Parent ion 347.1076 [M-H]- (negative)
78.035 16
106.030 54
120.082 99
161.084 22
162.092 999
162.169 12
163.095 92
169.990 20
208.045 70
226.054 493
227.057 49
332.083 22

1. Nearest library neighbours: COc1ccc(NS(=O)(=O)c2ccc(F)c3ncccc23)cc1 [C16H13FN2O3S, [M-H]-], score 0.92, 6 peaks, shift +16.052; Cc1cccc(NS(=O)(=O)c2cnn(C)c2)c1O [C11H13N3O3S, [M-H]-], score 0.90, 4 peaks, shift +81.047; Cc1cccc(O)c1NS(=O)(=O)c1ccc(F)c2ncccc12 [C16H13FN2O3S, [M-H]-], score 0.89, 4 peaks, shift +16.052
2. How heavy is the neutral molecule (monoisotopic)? 348.1144
3. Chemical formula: C17H20N2O4S
4. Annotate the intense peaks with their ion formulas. 226.054 C10H12NO3S-, 208.045 C10H10NO2S-, 162.092 C10H12NO-, 120.082 C8H10N-, 106.030 C6H4NO-
5. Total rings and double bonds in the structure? 9
6. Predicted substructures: amide; methoxy; aniline nitrogen; sulfonamide; benzene ring
7. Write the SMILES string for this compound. COc1ccc(NS(=O)(=O)c2c(C)cc(NC(C)=O)cc2C)cc1
8. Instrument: Bruker timsTOF Pro 2
9. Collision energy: 40 eV
10. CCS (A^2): 182.7
